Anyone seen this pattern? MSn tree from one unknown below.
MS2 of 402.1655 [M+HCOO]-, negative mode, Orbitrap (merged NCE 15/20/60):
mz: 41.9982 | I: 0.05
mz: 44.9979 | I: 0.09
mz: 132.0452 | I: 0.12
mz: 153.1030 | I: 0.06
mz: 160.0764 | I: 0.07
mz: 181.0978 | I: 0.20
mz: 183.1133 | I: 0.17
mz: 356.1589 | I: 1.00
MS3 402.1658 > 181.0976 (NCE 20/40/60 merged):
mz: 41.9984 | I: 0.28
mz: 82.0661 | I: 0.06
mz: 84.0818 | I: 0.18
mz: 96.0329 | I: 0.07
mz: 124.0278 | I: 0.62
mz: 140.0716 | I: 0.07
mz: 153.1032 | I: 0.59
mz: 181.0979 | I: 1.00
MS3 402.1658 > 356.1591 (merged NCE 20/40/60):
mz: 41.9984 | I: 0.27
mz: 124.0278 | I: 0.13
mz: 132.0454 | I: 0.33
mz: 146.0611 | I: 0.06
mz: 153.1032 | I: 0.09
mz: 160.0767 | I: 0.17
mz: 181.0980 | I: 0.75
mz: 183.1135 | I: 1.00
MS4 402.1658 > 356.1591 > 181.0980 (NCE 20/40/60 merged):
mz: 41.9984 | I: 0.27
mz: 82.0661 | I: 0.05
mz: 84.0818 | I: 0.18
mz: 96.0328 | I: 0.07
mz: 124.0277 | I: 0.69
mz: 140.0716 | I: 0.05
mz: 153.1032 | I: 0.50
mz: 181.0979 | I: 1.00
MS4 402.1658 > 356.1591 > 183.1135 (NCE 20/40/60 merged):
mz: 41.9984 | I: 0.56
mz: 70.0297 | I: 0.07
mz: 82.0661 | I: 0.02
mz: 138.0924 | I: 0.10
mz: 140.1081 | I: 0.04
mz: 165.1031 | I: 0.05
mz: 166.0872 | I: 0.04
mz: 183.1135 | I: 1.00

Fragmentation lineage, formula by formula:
C20H24N3O6- -(C11H11NO4)-> C9H13N2O2-
C20H24N3O6- -(CH2O2)-> C19H22N3O4- -(C10H9NO2)-> C9H13N2O2-
C20H24N3O6- -(CH2O2)-> C19H22N3O4- -(C10H7NO2)-> C9H15N2O2-
- Determine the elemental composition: C19H23N3O4
- Structure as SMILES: CC(=O)N1c2ccccc2C2(O)CC3C(=O)NC(CC(C)C)C(=O)N3C12
- What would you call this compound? Protubonine A
